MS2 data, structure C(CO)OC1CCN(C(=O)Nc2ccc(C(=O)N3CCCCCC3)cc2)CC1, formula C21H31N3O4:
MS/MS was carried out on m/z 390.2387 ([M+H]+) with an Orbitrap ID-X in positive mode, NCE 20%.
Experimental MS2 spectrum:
s (over 30%): [219.1493 [C13H19N2O+], 245.1286 [C14H17N2O2+], 390.2385 [C21H32N3O4+]]
m (5 to 30%): [84.0806 [C5H10N+], 110.0599 [C6H8NO+], 128.0705 [C6H10NO2+], 146.1175 [C7H16NO2+], 172.0968 [C8H14NO3+]]
